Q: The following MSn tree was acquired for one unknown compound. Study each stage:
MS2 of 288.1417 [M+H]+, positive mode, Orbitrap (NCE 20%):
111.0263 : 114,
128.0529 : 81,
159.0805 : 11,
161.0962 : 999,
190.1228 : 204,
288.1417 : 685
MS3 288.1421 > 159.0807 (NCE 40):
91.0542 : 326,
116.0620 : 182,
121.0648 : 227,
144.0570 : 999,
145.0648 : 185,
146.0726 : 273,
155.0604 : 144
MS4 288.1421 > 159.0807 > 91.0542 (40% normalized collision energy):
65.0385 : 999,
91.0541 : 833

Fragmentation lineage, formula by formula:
C17H22NOS+ -(C6H11NS)-> C11H11O+ -(C4H4O)-> C7H7+
Q: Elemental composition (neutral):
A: C17H21NOS
Q: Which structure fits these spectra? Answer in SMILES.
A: c1csc(CCNC2CCc3c(cccc3OC)C2)c1
